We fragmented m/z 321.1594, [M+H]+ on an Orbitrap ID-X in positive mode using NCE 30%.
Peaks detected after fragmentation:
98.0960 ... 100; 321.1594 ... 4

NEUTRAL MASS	320.1525
CANDIDATE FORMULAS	C10H18F2N8O2 (+0.1 ppm), C17H24ClF3 (+0.8 ppm), C20H20N2O2 (-1.1 ppm), C14H25ClF4O (-2.8 ppm), C17H21FN2O3 (-4.7 ppm); 17 CHNOPSFCl formulas within 5 ppm
FORMULA	C20H20N2O2
FRAGMENTS	98.0960 C6H12N+
GROUPS	amide; ketone; tertiary amine; benzene ring; piperidine
SMILES	O=C(CN1CCCCC1)Nc1cccc2c1C(=O)c1ccccc1-2
